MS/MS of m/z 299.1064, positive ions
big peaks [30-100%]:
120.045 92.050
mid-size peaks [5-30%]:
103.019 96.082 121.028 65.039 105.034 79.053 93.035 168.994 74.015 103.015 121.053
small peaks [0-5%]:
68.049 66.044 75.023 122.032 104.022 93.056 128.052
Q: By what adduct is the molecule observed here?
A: [M+H]+
Q: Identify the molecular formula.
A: C13H18N2O4S
Q: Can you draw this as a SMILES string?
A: CC1CN(S(=O)(=O)c2cccc(C(N)=O)c2)CC1CO
Q: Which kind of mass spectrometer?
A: Bruker timsTOF Pro 2
Q: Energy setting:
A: 40 eV
Q: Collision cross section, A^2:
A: 162.1
